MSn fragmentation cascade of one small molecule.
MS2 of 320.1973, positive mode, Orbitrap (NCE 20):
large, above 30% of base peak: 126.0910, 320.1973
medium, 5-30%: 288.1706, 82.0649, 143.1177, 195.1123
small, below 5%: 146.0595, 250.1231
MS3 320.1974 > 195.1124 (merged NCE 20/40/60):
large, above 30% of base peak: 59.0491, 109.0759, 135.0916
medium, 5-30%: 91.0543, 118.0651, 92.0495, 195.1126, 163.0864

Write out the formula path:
C17H26N3O3+ -(C7H11NO)-> C10H15N2O2+
1. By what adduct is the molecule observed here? [M+H]+
2. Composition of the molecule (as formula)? C17H25N3O3
3. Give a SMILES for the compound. COC(C)C(=O)Nc1cccc(NC(=O)CCC2CCNC2)c1
